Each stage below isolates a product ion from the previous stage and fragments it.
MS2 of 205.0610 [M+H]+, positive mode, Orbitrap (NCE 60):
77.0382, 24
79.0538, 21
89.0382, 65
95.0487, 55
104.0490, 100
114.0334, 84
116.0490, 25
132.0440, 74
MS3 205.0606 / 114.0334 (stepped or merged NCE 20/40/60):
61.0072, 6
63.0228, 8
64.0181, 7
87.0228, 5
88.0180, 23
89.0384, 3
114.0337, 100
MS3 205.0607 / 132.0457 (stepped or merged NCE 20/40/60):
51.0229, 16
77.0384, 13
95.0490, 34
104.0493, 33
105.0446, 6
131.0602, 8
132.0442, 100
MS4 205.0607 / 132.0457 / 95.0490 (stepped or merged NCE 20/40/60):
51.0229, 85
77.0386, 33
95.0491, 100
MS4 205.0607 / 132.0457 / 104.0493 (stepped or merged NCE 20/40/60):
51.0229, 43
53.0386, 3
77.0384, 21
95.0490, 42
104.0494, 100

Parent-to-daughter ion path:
C10H9N2O3+, minus C2H5NO3 gives C8H4N+
Q: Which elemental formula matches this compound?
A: C10H8N2O3
Q: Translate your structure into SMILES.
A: O=C(O)C1=NNC(=O)C1c1ccccc1
